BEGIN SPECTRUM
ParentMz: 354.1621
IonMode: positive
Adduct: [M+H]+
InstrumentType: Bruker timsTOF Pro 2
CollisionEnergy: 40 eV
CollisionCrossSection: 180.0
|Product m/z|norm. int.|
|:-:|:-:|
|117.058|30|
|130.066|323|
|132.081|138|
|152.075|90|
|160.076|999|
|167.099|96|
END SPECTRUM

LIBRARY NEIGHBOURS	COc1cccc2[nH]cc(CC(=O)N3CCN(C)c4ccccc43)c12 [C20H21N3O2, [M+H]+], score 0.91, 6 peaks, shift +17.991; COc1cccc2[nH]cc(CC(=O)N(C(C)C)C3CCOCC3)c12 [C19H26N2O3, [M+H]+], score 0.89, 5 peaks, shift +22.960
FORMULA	C20H20FN3O2
SMILES	COc1cccc2[nH]cc(CC(=O)N3CCN(C)c4ccc(F)cc43)c12
NAME	1-(7-fluoro-4-methyl-1,2,3,4-tetrahydroquinoxalin-1-yl)-2-(4-methoxy-1H-indol-3-yl)ethan-1-one
